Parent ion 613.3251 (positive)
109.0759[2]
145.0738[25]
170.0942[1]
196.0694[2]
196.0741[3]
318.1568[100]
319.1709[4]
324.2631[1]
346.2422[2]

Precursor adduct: [2M+Na]+. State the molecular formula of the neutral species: C18H21N3O. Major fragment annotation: 318.1568 C18H21N3NaO+; 196.0741 C11H11NNaO+; 145.0738 C7H10N2Na+. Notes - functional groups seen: urea, benzene ring, pyridine. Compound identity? 3-(1-phenylcyclobutyl)-1-[2-(pyridin-2-yl)ethyl]urea. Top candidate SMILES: O=C(NCCc1ccccn1)NC1(c2ccccc2)CCC1. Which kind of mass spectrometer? Bruker timsTOF Pro 2. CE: 40 eV. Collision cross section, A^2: 250.0.
